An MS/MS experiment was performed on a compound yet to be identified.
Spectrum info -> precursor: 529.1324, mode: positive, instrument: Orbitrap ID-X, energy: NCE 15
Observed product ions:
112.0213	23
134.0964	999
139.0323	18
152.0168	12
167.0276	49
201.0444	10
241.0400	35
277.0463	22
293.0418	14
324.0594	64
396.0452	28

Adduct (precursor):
[M]+
Which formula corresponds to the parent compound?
C23H25N6O5S2+
Deduced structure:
CON=C(C(=O)NC1C(=O)N2C(C(=O)O)=C(C[n+]3cccc4c3CCCC4)CSC12)c1csc(N)n1
Best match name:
Cefquinome
